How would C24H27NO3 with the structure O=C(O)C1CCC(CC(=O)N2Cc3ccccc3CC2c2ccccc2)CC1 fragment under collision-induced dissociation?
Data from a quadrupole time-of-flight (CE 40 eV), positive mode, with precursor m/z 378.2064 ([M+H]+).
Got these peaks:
strong (>30%): 193.1021 115.0552
medium (5-30%): 178.0785 132.0818 210.1279 332.2016 95.0864
weak (<5%): 208.1127 81.0703 236.1057 123.0813 165.0706
